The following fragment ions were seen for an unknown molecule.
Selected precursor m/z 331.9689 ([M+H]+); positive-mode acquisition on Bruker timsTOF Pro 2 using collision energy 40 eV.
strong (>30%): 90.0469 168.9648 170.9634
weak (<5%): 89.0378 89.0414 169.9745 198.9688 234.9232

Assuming [M+H]+, subtracting the adduct gives 331.9689 - 1.0073 = 330.9616 Da for the neutral.
Elemental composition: C10H10BrN3O3S, -3.0 ppm, RDBE 7.
Formulas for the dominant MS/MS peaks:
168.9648 C7H6Br+, loss of C3H5N3O3S
90.0469 C7H6+, loss of C3H5BrN3O3S
89.0378 C7H5+, loss of C3H6BrN3O3S
The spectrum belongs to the C10H10BrN3O3S compound Cc1ccc(Br)cc1S(=O)(=O)Nc1nonc1C.
